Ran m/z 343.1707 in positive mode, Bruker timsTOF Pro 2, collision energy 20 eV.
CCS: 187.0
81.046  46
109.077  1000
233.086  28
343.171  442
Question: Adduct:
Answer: [M+H]+
Question: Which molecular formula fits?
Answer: C17H22N6S
Question: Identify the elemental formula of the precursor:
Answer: C17H23N6S+
Question: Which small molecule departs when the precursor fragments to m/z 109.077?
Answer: C11H14N4S
Question: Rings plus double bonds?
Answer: 10
Question: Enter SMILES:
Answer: CCn1cc(CN2CCN(c3ncnc4sc(C)cc34)CC2)cn1
